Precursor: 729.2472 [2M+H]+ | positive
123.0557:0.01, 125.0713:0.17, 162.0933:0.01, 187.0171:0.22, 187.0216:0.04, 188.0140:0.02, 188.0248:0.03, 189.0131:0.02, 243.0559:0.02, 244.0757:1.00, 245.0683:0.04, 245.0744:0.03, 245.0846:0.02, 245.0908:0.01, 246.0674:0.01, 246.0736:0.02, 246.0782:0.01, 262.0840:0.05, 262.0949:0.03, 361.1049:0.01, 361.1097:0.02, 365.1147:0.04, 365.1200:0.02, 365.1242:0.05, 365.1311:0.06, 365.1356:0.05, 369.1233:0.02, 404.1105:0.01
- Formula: C16H20N4O4S
- Precursor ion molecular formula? C32H41N8O8S2+
- Suggested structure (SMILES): CC(C)(NS(=O)(=O)c1cnn2c1OCCC2)C(=O)Nc1ccccc1
- Which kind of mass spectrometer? Bruker timsTOF Pro 2
- Energy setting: 40 eV
- CCS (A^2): 254.3
